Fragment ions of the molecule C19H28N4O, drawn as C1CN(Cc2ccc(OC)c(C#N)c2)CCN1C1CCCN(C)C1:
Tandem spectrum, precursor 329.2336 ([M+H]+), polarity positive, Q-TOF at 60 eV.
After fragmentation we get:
strong [30-100%]: 98.097 [C6H12N+] / 70.065 [C4H8N+] | medium [5-30%]: 96.081 [C6H10N+] | weak [0-5%]: 91.054 [C7H7+] / 146.061 [C9H8NO+] / 68.050 [C4H6N+] / 83.073 [C5H9N+] / 82.065 [C5H8N+]
